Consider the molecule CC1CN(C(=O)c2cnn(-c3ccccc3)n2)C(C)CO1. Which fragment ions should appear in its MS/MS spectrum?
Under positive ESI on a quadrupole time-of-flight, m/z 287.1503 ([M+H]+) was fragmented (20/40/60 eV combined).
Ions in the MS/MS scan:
strong (>30%): 172.051 [C9H6N3O+] 287.151 [C15H19N4O2+]
medium (5-30%): 77.039 [C6H5+] 89.039 98.097 [C6H12N+] 116.050 117.046 229.109 [C12H13N4O+] 230.097 [C12H12N3O2+]
weak (<5%): 90.034
